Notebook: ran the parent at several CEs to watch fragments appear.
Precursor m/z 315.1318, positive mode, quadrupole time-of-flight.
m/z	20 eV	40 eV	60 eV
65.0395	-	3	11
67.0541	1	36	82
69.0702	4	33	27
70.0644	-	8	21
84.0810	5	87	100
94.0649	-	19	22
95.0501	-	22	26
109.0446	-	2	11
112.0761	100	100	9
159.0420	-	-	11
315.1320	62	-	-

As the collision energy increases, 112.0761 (C6H10NO+) gives way to 84.0810 (C5H10N+) as the dominant ion.
Question: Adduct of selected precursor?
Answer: [M+H]+
Question: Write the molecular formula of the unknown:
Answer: C15H17F3N2O2
Question: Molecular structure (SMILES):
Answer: Cc1c(NC(=O)C2CCCCC(=O)N2)cccc1C(F)(F)F
